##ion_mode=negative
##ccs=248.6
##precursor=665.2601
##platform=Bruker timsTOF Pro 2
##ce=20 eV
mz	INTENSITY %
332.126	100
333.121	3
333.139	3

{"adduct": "[2M-H]-", "neutral_mass": "333.1325", "formula": "C16H19N3O5", "fragments": "332.126 C16H18N3O5-"}
